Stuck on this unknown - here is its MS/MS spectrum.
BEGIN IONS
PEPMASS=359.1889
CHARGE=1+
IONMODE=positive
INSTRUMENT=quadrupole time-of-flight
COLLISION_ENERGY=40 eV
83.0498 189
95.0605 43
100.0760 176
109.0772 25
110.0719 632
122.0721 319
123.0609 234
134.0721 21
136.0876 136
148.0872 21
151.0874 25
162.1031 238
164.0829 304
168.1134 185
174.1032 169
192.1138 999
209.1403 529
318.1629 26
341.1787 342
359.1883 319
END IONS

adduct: [M+H]+
neutral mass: 358.1805
neutral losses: H2O (water) to 341.1787
formula: C19H23FN4O2
groups: amide; aniline nitrogen; benzene ring; pyrimidine; aryl fluoride
smiles: Cc1ccc(F)c(CC(=O)NC2CCOCC2Nc2ccnc(C)n2)c1
name: 2-(2-fluoro-5-methylphenyl)-N-[(3S,4S)-3-[(2-methylpyrimidin-4-yl)amino]oxan-4-yl]acetamide
